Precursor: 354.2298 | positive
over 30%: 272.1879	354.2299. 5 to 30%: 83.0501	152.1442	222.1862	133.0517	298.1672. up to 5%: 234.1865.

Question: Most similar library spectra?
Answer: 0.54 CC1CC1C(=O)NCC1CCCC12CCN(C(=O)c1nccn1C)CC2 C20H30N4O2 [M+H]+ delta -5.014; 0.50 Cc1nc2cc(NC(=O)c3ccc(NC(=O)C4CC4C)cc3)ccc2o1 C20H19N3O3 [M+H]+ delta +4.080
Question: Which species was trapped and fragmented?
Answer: [M+H]+
Question: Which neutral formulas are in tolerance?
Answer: C17H28FN5O2 (-0.5 ppm), C17H36FNOS2 (+0.8 ppm), C18H32N3O2P (-2.0 ppm), C20H27N5O (+2.7 ppm), C14H32ClN5O3 (+8.9 ppm); 21 CHNOPSFCl formulas within 10 ppm
Question: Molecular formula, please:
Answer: C20H27N5O
Question: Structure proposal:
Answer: CC(C)C1N(c2cnc(C#N)cn2)CC12CCN(C(=O)C1CC1C)CC2
Question: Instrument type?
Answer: Bruker timsTOF Pro 2
Question: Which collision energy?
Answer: 20 eV
Question: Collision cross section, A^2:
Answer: 199.5
